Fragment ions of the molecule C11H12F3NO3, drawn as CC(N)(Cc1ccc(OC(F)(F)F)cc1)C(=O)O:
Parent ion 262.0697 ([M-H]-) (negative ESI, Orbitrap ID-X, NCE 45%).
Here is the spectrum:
Abundant (>30%): [84.9900 [CF3O-] / 86.0241 [C3H4NO2-]]
Less abundant (5-30%): [175.0366]
Low abundance (<5%): [245.0420 [C11H8F3O3-]]
